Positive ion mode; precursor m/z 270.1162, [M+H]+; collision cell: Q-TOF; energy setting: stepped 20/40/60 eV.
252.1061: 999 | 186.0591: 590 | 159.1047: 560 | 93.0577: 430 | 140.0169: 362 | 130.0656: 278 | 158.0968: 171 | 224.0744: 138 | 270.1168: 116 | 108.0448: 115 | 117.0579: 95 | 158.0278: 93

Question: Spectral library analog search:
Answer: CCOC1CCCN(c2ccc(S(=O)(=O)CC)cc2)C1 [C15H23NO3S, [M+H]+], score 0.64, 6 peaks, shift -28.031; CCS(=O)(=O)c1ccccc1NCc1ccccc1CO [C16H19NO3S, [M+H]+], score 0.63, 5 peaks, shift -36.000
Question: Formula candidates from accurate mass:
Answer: C13H19NO3S (+1.3 ppm), C11H21F2NS2 (+2.1 ppm), C10H20FNO4S (-2.9 ppm), C7H20N5O2PS (+5.2 ppm), C13H16FNO4 (+9.6 ppm); 16 CHNOPSFCl formulas within 10 ppm
Question: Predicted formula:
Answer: C13H19NO3S
Question: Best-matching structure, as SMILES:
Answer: CCS(=O)(=O)c1ccc(NC2CCCC2O)cc1
